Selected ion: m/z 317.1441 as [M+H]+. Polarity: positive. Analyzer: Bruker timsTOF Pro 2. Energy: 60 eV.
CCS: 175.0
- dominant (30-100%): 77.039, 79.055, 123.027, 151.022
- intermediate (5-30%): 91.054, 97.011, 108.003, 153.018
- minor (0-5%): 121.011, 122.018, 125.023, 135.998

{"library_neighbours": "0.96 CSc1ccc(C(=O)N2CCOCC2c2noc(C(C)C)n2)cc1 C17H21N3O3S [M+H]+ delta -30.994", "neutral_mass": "316.1358", "formula": "C16H20N4OS", "precursor_ion": "C16H21N4OS+", "fragments": "151.022 C8H7OS+; 123.027 C7H7S+; 121.011 C7H5S+; 108.003 C6H4S+; 79.055 C6H7+; 77.039 C6H5+", "rdbe": "9", "smiles": "CSc1ccc(C(=O)N2CCN(c3nccn3C)CC2)cc1"}
